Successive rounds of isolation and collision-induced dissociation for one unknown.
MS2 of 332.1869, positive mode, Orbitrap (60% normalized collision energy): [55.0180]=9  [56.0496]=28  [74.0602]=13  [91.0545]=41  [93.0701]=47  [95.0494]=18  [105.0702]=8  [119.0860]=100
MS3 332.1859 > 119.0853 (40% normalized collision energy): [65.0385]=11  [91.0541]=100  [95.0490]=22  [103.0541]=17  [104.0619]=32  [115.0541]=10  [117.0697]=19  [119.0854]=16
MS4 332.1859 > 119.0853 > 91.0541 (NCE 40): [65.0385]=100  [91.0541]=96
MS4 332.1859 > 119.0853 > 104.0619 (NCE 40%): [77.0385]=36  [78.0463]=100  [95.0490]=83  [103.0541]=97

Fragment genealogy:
C19H26NO4+ -(C10H15NO4)-> C9H11+ -(C2H4)-> C7H7+
C19H26NO4+ -(C10H15NO4)-> C9H11+ -(CH3)-> C8H8+
ADDUCT: [M+H]+
FORMULA: C19H25NO4
SMILES: CCc1ccccc1CC(=O)NC1CCOC2(C1)CC(C(=O)O)C2
